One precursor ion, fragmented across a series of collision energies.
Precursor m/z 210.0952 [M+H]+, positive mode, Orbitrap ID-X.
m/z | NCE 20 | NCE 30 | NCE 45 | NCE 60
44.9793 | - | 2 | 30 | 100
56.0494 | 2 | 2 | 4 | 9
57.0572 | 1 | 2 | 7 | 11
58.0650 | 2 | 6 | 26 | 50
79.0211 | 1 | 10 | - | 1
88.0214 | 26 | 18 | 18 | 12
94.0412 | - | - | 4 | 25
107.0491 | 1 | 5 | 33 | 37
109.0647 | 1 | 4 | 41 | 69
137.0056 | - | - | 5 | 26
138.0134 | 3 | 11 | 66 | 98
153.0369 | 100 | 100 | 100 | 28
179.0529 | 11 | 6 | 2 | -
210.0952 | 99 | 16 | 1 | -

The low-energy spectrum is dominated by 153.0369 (C8H9OS+), the high-energy spectrum by 44.9793 (CHS+).
FRAGMENTS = 179.0529 C10H11OS+; 153.0369 C8H9OS+; 138.0134 C7H6OS+; 137.0056 C7H5OS+; 109.0647 C7H9O+; 107.0491 C7H7O+; 94.0412 C6H6O+; 88.0214 C3H6NS+
FORMULA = C11H15NOS
SMILES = COc1ccc2c(c1)CN(C)CCS2
